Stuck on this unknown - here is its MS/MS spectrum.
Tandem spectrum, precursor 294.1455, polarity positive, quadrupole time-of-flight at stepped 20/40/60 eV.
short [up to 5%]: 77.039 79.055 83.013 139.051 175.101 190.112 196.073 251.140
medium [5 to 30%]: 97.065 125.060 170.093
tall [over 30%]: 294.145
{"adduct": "[M+H]+", "neutral_mass": "293.1376", "formula": "C14H19N3O4", "rdbe": "7", "smiles": "O=C(C1C2CCCOC21)N1CCC(c2n[nH]c(=O)o2)CC1", "name": "5-(1-{2-oxabicyclo[4.1.0]heptane-7-carbonyl}piperidin-4-yl)-2,3-dihydro-1,3,4-oxadiazol-2-one"}
